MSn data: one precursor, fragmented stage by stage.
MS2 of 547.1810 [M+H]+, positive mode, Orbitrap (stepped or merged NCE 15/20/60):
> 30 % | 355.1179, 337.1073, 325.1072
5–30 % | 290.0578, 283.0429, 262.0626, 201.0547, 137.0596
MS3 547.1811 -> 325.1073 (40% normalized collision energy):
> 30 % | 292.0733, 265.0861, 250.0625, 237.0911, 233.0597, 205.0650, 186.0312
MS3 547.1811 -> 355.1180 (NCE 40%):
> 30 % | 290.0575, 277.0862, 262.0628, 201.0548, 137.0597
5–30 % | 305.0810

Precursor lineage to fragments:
C27H31O12+ -(C8H14O7)-> C19H17O5+
C27H31O12+ -(C7H12O6)-> C20H19O6+
Formula:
C27H30O12
What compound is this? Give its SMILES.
COc1cc(C2Oc3c(OC)cc(C=CC(=O)OC4CC(O)(C(=O)O)CC(O)C4O)cc3C2CO)ccc1O
